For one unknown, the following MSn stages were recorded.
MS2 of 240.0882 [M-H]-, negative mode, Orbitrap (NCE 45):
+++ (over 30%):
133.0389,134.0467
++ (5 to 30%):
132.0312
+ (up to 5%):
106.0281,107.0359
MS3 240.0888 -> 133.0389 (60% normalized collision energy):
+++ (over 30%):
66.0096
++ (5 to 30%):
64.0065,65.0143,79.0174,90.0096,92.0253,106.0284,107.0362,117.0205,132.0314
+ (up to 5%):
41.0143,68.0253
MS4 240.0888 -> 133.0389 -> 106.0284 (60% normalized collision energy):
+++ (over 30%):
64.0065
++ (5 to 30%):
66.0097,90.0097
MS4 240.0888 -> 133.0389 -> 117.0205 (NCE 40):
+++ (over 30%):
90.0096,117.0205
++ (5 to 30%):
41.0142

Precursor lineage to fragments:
C12H10N5O- -(C7H7O)-> C5H3N5- -(CHN)-> C4H2N4-
C12H10N5O- -(C7H7O)-> C5H3N5- -(H2N)-> C5HN4-
Formula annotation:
C12H11N5O
Structure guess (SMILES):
Oc1cccc(CNc2ncnc3nc[nH]c23)c1
